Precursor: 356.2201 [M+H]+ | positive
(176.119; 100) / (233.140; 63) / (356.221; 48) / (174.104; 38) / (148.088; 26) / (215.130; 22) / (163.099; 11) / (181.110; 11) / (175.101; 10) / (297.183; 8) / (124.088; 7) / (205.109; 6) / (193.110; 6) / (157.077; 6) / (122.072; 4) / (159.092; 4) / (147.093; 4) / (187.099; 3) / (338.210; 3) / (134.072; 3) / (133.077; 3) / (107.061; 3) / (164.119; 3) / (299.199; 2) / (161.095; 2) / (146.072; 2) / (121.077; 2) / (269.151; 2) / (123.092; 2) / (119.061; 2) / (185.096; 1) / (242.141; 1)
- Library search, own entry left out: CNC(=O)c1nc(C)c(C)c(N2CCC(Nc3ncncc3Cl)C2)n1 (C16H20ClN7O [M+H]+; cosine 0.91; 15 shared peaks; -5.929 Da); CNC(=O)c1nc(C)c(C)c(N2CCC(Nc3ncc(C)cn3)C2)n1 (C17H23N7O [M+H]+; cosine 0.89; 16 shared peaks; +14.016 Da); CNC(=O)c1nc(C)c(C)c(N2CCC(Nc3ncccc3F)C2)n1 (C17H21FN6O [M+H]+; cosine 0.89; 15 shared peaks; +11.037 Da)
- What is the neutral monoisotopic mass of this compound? 355.2121
- Which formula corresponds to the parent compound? C18H25N7O
- Precursor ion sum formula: C18H26N7O+
- Identify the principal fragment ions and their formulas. 233.140 C12H17N4O+, 215.130 C12H15N4+, 176.119 C10H14N3+, 174.104 C10H12N3+, 148.088 C8H10N3+
- SMILES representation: CCc1nccc(NC2CCN(c3nc(C(=O)NC)nc(C)c3C)C2)n1
- MS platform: Bruker timsTOF Pro 2
- Energy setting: 40 eV
- Collision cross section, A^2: 190.2
